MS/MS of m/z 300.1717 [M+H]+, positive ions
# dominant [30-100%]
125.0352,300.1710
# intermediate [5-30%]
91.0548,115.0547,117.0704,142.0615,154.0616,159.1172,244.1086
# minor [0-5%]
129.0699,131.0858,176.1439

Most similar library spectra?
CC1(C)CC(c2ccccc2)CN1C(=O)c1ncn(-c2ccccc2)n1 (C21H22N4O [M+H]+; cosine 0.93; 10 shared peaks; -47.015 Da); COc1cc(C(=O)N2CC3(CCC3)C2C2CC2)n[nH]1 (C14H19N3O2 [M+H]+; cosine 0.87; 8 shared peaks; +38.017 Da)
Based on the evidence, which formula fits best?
C17H21N3O2
For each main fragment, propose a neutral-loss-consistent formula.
244.1086 C13H14N3O2+; 125.0352 C5H5N2O2+; 117.0704 C9H9+
Which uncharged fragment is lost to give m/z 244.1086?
C4H8
Diagnostic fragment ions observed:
91.0548 = benzyl/tropylium
Proposed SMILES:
Cn1nc(C(=O)N2CC(c3ccccc3)CC2(C)C)cc1O
Instrument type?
Bruker timsTOF Pro 2
CE:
20/40/60 eV combined
CCS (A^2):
173.7
